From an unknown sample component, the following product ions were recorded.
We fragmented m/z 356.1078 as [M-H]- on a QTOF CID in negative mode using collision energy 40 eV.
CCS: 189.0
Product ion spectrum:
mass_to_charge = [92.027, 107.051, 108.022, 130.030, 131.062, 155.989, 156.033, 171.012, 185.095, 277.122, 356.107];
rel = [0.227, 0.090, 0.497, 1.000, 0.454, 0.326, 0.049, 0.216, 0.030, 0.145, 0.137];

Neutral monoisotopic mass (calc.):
357.1147
Annotation, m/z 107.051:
C7H7O-
MolecularFormula:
C18H19N3O3S
Functional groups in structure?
methoxy; aniline nitrogen; sulfonamide; benzene ring; pyrazole
Deduced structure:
COc1ccc(S(=O)(=O)Nc2cc(C)nn2-c2ccc(C)cc2)cc1
